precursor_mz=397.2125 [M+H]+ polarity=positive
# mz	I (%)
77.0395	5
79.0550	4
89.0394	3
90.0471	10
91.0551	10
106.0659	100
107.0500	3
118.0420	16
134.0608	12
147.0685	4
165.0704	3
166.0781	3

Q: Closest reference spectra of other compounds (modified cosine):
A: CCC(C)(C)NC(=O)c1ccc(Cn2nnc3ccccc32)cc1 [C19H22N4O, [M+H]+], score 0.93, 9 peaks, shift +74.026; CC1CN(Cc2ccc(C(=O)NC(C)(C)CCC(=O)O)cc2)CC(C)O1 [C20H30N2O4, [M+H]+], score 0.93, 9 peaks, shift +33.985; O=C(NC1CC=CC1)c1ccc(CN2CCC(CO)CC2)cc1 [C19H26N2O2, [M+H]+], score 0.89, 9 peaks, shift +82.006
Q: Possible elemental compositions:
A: C23H28N2O4 (+0.8 ppm), C19H34ClFO5 (-6.7 ppm), C19H38ClO2PS (+8.5 ppm); 77 CHNOPSFCl formulas within 10 ppm
Q: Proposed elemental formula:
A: C23H28N2O4
Q: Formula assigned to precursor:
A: C23H29N2O4+
Q: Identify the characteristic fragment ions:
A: 91.0551 = benzyl/tropylium; 77.0395 = phenyl
Q: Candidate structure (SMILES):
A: CC1CN(Cc2ccc(C(=O)NC(Cc3ccccc3)C(=O)O)cc2)CC(C)O1
Q: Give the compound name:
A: (2S)-2-({4-[(2,6-dimethylmorpholin-4-yl)methyl]phenyl}formamido)-3-phenylpropanoic acid
Q: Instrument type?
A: Bruker timsTOF Pro 2
Q: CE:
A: 60 eV
Q: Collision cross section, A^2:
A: 209.3
